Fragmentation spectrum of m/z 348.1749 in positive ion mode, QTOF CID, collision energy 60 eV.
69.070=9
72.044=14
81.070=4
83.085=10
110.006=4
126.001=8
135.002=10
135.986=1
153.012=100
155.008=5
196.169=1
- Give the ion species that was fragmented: [M+H]+
- Possible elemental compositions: C13H20F3N7O (-1.5 ppm), C18H25N3O2S (+2.5 ppm), C15H24ClF2N5 (-3.5 ppm), C11H26FN3O8 (-8.0 ppm), C15H26F5NS (-8.6 ppm); 50 CHNOPSFCl formulas within 10 ppm
- Formula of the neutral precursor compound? C18H25N3O2S
- What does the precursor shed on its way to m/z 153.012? C12H21NO
- What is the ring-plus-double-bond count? 8
- Enter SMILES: O=C(CCn1cnc2sccc2c1=O)NCC1CCCCCCC1
